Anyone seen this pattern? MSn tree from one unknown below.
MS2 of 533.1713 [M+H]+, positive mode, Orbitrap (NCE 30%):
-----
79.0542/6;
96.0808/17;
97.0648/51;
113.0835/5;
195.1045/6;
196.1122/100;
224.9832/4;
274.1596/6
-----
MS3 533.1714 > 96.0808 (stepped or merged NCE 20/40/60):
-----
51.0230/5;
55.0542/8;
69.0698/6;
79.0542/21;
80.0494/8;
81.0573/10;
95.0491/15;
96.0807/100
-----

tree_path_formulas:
C27H28F3N2O4S+ -(C21H18F3NO4S)-> C6H10N+
What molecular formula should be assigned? C27H27F3N2O4S. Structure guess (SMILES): O=S(=O)(NC1CCCC(N2c3ccccc3CCc3ccccc32)C1O)c1ccc(OC(F)(F)F)cc1. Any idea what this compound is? SMAP-2.
